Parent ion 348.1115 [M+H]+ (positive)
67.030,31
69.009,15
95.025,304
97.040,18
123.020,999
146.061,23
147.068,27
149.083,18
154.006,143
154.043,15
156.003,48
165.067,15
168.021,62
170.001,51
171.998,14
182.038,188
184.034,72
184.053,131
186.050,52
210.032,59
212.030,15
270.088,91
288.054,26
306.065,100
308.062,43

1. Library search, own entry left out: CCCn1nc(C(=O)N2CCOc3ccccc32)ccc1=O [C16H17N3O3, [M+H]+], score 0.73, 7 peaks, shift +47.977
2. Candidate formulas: C14H21NO7S (+1.0 ppm), C13H19FN3O5P (-1.2 ppm), C17H18ClN3O3 (+1.6 ppm), C9H16F3N5O6 (-3.0 ppm); 84 CHNOPSFCl formulas within 10 ppm
3. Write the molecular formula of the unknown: C17H18ClN3O3
4. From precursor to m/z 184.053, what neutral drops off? C8H8N2O2
5. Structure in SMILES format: CCCn1nc(C(=O)N2CC(C)Oc3c(Cl)cccc32)ccc1=O
6. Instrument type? Bruker timsTOF Pro 2
7. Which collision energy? 40 eV
8. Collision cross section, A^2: 180.0
